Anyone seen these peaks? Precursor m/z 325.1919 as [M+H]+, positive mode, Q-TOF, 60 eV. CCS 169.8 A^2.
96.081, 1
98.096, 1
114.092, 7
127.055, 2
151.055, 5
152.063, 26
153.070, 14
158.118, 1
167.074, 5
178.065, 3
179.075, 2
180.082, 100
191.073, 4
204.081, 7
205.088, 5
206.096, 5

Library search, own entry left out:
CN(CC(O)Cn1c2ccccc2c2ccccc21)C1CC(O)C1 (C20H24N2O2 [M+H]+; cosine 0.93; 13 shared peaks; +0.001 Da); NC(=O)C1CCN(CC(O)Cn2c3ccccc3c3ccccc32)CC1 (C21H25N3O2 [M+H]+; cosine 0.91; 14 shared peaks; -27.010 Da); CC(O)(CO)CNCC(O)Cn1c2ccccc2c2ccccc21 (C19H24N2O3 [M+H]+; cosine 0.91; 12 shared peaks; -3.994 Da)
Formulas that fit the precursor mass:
C20H24N2O2 (+2.6 ppm), C10H22F2N8O2 (+3.8 ppm), C13H29FN4S2 (+8.8 ppm), C25H24 (-9.8 ppm); 28 CHNOPSFCl formulas within 10 ppm
Neutral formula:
C20H24N2O2
Which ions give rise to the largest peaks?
204.081 C15H10N+; 180.082 C13H10N+; 114.092 C6H12NO+
Best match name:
1-[3-(9H-carbazol-9-yl)-2-hydroxypropyl]piperidin-4-ol
Elucidated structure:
c1cccc2c3ccccc3n(CC(O)CN3CCC(O)CC3)c12
